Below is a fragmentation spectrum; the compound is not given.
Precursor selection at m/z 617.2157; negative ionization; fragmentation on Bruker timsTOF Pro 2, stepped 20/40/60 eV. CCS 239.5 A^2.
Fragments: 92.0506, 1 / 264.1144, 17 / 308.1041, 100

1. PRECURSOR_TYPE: [2M-H]-
2. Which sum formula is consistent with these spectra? C17H15N3O3
3. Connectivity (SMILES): Cc1cccc(C(=O)Nc2ccc3c(ccn3CC(=O)O)c2)n1
